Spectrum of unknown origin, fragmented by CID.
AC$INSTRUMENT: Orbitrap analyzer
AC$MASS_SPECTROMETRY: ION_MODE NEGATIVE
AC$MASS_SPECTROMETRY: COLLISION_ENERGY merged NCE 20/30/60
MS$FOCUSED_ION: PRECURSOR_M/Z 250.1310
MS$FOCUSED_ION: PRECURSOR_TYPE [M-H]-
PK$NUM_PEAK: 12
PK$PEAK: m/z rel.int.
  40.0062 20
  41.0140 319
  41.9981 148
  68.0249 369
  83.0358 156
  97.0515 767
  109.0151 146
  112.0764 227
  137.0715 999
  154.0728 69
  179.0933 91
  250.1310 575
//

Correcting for [M-H]-, the parent compound comes out at 250.1310 + 1.0073 = 251.1383 Da.
4 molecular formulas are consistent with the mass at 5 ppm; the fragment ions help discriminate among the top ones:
C11H17N5O2 +0.2 ppm, 100%
C11H25NOS2 +2.1 ppm, 21%
C6H18ClN9 +3.6 ppm, 84%
C8H18FN5O3 -4.3 ppm, 61%
Discriminating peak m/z 112.0764: C11H17N5O2 explains as C6H10NO-; C6H18ClN9 has no candidate.
Since C11H17N5O2 explains more fragment intensity than any rival, it was chosen (+0.2 ppm, RDBE 6).
MS2 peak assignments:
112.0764 C6H10NO-, loss of C5H6N4O
97.0515 C3H5N4-, loss of C8H11NO2
83.0358 C2H3N4-, loss of C9H13NO2
68.0249 C2H2N3-, loss of C9H14N2O2
41.9981 CNO-, loss of C10H16N4O; cyanate
Product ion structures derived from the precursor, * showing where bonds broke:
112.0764 *NC(=O)CCC1CC1
97.0515 *Cn1cnc(N*)n1
83.0358 *Nc1ncn(*)n1
68.0249 *c1ncn(*)n1
ID: CNC(=O)Cn1cnc(NC(=O)CCC2CC2)n1  FORMULA: C11H17N5O2
Alternative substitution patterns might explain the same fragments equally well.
